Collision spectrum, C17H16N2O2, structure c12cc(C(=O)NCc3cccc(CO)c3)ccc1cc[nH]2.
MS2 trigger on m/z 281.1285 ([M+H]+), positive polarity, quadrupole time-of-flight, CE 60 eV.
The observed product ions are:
#1 mz 77.041; int 0.49
#2 mz 89.040; int 0.18; id C7H5+
#3 mz 103.056; int 0.20; id C8H7+
#4 mz 116.049; int 1.00; id C8H6N+
#5 mz 119.047; int 0.09; id C8H7O+
#6 mz 144.044; int 0.23; id C9H6NO+
#7 mz 178.080; int 0.10
#8 mz 189.069; int 0.09
#9 mz 190.086; int 0.10
#10 mz 203.079; int 0.12
#11 mz 204.080; int 0.19
